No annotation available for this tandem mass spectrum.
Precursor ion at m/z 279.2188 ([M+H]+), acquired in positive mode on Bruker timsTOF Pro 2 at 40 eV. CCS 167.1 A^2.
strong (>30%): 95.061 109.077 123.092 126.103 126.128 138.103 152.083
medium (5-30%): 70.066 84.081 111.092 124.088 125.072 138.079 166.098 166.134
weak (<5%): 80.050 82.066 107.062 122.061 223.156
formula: C15H26N4O
smiles: C(=O)(CN(CC(C)C)C1CC1)Nc1c(C)nn(C)c1C
